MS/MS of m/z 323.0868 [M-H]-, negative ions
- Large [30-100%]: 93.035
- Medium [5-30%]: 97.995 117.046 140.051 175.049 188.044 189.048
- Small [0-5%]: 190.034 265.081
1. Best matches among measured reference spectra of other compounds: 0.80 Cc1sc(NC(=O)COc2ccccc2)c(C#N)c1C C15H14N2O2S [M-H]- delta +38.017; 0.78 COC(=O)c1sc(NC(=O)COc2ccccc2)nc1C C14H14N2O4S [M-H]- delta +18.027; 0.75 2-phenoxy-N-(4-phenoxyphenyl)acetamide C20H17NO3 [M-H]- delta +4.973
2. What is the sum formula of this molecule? C18H16N2O2S
3. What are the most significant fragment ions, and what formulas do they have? 188.044 C10H8N2S-, 97.995 C3H2N2S-, 93.035 C6H5O-
4. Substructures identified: amide; benzene ring; thiazole
5. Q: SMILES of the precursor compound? O=C(COc1ccccc1)Nc1ncc(Cc2ccccc2)s1
6. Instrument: Bruker timsTOF Pro 2
7. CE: 40 eV
8. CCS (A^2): 185.0
